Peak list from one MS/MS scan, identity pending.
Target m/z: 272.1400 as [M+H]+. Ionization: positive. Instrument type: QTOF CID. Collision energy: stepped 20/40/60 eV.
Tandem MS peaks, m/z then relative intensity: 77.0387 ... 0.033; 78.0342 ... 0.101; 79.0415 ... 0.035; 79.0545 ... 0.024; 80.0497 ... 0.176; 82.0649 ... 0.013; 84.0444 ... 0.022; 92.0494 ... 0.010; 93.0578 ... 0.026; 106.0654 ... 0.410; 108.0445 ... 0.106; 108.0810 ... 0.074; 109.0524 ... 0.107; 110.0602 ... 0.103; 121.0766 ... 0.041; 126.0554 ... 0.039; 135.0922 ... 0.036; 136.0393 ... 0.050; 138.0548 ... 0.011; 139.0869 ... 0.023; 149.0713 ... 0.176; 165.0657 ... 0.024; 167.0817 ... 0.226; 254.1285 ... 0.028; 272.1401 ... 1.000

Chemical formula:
C15H17N3O2
Tentative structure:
CC(c1cccnc1)N(C)C(=O)c1ccn(C)c(=O)c1
